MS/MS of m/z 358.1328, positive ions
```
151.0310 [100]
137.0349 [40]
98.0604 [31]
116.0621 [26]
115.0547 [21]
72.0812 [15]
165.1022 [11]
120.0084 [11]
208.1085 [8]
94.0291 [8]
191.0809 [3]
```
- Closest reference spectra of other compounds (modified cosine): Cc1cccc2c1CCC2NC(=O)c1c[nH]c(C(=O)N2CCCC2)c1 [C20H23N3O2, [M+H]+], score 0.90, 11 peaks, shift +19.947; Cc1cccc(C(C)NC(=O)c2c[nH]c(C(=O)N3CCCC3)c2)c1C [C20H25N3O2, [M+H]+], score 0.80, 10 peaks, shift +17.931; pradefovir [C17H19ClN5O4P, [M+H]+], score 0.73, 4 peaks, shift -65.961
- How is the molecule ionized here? [M+H]+
- What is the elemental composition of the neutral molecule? C19H20ClN3O2
- Functional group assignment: amide, benzene ring, pyrrolidine, aryl chloride
- Canonical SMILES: O=C(NC1CCc2c(Cl)cccc21)c1c[nH]c(C(=O)N2CCCC2)c1
- Which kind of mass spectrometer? Bruker timsTOF Pro 2
- Energy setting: 40 eV
- Collision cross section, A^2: 194.3
